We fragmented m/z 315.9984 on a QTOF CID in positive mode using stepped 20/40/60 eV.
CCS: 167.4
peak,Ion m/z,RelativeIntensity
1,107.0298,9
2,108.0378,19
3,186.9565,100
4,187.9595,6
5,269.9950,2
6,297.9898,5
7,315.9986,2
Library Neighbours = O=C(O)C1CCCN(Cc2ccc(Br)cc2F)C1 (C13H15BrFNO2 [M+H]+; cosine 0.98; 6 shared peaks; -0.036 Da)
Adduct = [M+H]+
Formula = C12H11BrFNO3
Fragments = 297.9898 C12H10BrFNO2+, 186.9565 C7H5BrF+, 108.0378 C7H5F+, 107.0298 C7H4F+
Smiles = O=C(O)C1CC1C(=O)NCc1ccc(Br)c(F)c1
Name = 2-{[(4-bromo-3-fluorophenyl)methyl]carbamoyl}cyclopropane-1-carboxylic acid
